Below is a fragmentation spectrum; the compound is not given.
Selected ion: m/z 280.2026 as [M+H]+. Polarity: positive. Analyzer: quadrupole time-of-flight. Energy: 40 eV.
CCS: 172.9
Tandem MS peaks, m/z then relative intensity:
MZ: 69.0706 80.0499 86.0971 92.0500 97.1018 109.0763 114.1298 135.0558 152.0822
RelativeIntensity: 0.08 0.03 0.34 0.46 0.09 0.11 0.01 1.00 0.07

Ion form [M+H]+; neutral M computed as 280.2026 - 1.0073 = 279.1953.
A 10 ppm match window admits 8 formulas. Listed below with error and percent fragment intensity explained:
C8H25N9S -0.1 ppm, 72%
C15H25N3O2 +2.3 ppm, 99%
C13H30NO3P -3.6 ppm, 77%
C14H30ClNO2 -4.2 ppm, 64%
C10H26ClN7 +5.4 ppm, 72%
The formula C15H25N3O2 best accounts for the observed fragments, at +2.3 ppm and RDBE 5.
Interpreting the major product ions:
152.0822 C7H10N3O+, loss of C8H16O
135.0558 C7H7N2O+, loss of C8H19NO
109.0763 C6H9N2+, loss of C9H17NO2
97.1018 C7H13+, loss of C8H13N3O2
92.0500 C6H6N+, loss of C9H20N2O2
86.0971 C5H12N+, loss of C10H14N2O2
69.0706 C5H9+, loss of C10H17N3O2
Everything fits COCCC(NC(=O)NCc1cccnc1)C(C)(C)C, a C15H25N3O2 molecule.
